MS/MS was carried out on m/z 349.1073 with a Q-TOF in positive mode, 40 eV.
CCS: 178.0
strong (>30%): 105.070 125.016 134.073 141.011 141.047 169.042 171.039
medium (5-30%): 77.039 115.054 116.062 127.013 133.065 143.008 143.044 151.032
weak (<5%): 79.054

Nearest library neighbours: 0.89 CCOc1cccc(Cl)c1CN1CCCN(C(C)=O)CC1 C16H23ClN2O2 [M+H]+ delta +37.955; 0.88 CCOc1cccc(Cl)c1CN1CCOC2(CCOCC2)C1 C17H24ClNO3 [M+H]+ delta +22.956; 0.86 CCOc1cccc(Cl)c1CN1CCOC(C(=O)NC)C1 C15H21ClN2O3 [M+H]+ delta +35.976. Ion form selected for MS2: [M+H]+. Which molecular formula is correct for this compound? C16H17ClN4O3. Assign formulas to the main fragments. 169.042 C9H10ClO+; 141.047 C8H10Cl+; 141.011 C7H6ClO+; 125.016 C7H6Cl+; 105.070 C8H9+. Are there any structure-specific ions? 125.016 = chlorobenzyl, 77.039 = phenyl. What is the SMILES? CCOc1cccc(Cl)c1Cn1cnc2c1c(=O)n(C)c(=O)n2C. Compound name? 7-[(2-chloro-6-ethoxyphenyl)methyl]-1,3-dimethyl-2,3,6,7-tetrahydro-1H-purine-2,6-dione.
